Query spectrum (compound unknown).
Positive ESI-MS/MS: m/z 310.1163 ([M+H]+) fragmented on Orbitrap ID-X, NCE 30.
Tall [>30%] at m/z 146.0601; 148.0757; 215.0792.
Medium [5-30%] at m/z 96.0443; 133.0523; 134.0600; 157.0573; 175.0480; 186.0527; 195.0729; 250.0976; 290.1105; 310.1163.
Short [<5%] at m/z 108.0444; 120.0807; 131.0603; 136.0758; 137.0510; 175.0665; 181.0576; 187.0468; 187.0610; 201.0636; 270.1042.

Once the [M+H]+ adduct is accounted for, M = 310.1163 - 1.0073 = 309.1090 Da.
My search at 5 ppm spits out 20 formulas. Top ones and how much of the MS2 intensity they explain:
C15H14F3N3O +0.4 ppm, 96%
C13H11N9O +1.2 ppm, 81%
C10H12FN9O2 -2.5 ppm, 89%
C12H15F4N3O2 -3.3 ppm, 84%
The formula C15H14F3N3O best accounts for the observed fragments, at +0.4 ppm and RDBE 9.
Here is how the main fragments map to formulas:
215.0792 C10H10F3N2+, loss of C5H5NO
175.0480 C7H6F3N2+, loss of C8H9NO
157.0573 C7H7F2N2+, loss of C8H8FNO
148.0757 C9H10NO+, loss of C6H5F3N2
146.0601 C9H8NO+, loss of C6H7F3N2
134.0600 C8H8NO+, loss of C7H7F3N2
96.0443 C5H6NO+, loss of C10H9F3N2
Which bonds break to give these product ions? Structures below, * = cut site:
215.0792 *CC1CN(c2ncccc2C(F)(F)F)C1
148.0757 *CC(C*)COc1cccnc1
146.0601 *CC(C*)COc1cccnc1
96.0443 *Oc1cccnc1
Output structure FC(F)(F)c1cccnc1N1CC(COc2cccnc2)C1, formula C15H14F3N3O.
